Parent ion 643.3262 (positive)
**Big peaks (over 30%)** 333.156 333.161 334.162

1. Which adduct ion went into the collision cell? [2M+Na]+
2. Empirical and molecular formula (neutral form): C19H22N2O2
3. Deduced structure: COc1cc(CNC(=O)C2CC23CCCC3)c2ccccc2n1
4. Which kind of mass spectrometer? Bruker timsTOF Pro 2
5. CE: 40 eV
6. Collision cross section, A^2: 238.9
